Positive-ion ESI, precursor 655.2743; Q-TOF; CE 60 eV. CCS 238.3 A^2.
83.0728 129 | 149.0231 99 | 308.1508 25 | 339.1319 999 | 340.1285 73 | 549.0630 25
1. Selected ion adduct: [2M+Na]+
2. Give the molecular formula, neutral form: C17H20N2O4
3. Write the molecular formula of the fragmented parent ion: C34H40N4NaO8+
4. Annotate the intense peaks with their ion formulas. 339.1319 C17H20N2NaO4+; 149.0231 C8H5O3+; 83.0728 C5H9N+
5. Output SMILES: O=C(O)c1cccc(C(=O)N2CCC(NC(=O)C3CC3)CC2)c1
